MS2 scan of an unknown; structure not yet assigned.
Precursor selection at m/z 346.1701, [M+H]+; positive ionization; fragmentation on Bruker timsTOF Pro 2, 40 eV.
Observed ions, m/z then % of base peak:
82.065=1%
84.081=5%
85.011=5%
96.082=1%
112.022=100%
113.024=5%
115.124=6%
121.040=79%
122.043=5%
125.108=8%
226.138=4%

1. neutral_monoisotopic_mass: 345.1623
2. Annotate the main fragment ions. 125.108 C7H13N2+; 121.040 C6H5N2O+; 115.124 C6H15N2+; 112.022 C5H6NS+; 84.081 C5H10N+
3. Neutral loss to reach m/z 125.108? C10H11N3OS
4. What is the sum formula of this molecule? C17H23N5OS
5. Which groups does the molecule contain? tertiary amine, urea, pyridine, pyrrolidine, thiazole
6. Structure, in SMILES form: c1ncccc1NC(=O)N1CCC(CN(C)Cc2scnc2C)C1
